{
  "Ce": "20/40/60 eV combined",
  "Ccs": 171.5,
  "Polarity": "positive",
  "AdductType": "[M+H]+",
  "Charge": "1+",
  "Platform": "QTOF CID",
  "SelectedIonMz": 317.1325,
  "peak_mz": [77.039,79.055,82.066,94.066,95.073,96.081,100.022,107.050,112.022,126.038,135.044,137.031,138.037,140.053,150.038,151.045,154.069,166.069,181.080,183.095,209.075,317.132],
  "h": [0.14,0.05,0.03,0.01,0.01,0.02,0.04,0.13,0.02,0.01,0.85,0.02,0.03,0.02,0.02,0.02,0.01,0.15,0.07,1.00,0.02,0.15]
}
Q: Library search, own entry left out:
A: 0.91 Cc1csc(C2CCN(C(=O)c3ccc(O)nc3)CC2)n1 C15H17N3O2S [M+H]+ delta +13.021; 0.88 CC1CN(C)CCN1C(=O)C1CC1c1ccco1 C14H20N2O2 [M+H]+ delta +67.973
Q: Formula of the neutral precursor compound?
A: C17H20N2O2S
Q: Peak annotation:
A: 183.095 C9H15N2S+, 166.069 C9H12NS+, 135.044 C8H7O2+
Q: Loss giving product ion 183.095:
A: C8H6O2
Q: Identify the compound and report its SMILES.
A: Cc1ccc(C(=O)N2CCC(c3ncc(C)s3)CC2)c(O)c1
Q: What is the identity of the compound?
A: 5-methyl-2-[4-(5-methyl-1,3-thiazol-2-yl)piperidine-1-carbonyl]phenol
